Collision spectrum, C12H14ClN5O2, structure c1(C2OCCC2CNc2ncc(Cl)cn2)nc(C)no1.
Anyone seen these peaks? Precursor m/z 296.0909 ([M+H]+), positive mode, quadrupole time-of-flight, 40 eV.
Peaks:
peak_mz: [69.0449,83.0492,107.0481,115.0060,142.0171]
int: [0.02,0.07,0.03,0.04,1.00]
CCS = 161.5
